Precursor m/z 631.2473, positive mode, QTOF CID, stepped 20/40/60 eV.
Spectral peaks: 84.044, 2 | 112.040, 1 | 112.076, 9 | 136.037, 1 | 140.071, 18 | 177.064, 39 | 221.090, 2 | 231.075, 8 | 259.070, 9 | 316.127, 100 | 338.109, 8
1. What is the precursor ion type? [2M+H]+
2. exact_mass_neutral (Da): 315.1195
3. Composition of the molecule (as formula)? C14H16F3N3O2
4. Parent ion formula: C28H33F6N6O4+
5. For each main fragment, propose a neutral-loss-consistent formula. 316.127 C14H17F3N3O2+; 177.064 C7H8F3N2+; 140.071 C7H10NO2+; 112.076 C6H10NO+
6. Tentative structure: CCN1CC(C(=O)N(CC(F)(F)F)c2ccccn2)CC1=O
